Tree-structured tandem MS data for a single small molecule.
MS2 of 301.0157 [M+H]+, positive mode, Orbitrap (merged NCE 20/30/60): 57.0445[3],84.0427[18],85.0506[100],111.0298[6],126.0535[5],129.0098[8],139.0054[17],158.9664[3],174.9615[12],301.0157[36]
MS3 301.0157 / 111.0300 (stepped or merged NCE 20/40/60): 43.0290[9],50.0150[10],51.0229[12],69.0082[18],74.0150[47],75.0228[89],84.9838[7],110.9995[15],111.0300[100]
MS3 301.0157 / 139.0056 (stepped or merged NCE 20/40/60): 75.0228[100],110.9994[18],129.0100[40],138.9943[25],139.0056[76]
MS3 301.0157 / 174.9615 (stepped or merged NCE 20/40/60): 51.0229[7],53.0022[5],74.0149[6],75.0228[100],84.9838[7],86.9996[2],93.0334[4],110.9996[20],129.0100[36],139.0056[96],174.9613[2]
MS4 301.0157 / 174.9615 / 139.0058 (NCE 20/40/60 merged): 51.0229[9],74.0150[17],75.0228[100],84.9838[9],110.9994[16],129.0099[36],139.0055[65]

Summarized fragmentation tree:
C10H10ClN4O3S+, minus C7H7ClO2S gives C3H3N4O+
C10H10ClN4O3S+, minus C4H6N4O gives C6H4ClO2S+
Formula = C10H9ClN4O3S
Smiles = c1cc(Cl)ccc1S(=O)(=O)CC(=O)Nc1ncn[nH]1
